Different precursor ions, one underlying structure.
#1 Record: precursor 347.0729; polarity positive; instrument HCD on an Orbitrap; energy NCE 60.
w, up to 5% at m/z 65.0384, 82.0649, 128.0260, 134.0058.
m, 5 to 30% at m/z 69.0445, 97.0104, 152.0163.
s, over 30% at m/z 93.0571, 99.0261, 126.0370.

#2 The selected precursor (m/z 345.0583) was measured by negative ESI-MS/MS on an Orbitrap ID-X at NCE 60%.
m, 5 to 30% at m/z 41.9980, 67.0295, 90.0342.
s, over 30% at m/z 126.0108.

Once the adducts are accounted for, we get 346.0656 from 347.0729 as [M+H]+; 346.0656 from 345.0583 as [M-H]-.
Which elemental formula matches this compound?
C16H15ClN4OS
Which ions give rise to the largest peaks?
from the [M+H]+ precursor, 152.0163 C7H6NOS+, 126.0370 C6H8NS+, 99.0261 C5H7S+, 97.0104 C5H5S+, 93.0571 C6H7N+
Propose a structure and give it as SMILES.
O=C(NCC(c1ccsc1)n1cccn1)Nc1ccccc1Cl
